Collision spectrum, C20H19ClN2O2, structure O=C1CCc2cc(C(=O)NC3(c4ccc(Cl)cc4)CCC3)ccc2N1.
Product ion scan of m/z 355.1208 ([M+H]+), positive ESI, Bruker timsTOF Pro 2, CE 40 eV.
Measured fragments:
s, >30%:
129.0701	130.0778	137.0156	148.0755	165.0470	174.0552	191.0817
m, 5-30%:
102.0466	106.0650	125.0155
w, <5%:
101.0382	115.0545	128.0625	146.0610
